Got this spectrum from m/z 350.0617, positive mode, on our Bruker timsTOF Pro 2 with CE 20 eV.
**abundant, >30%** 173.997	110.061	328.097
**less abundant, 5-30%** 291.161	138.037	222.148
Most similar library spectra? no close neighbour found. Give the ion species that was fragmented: [M+H]+. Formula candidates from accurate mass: C17H16ClNO3S (+1.4 ppm), C9H17FNO10P (-8.6 ppm), C13H18Cl2N3O2P (+8.8 ppm), C9H17ClFN3O6S (+9.6 ppm); 108 CHNOPSFCl formulas within 10 ppm. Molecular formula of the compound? C17H16ClNO3S. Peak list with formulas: 138.037 C7H8NS+; 110.061 C6H8NO+. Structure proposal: O=C(O)c1ccc(CCC(=O)N2CCc3sc(Cl)cc3C2)cc1.
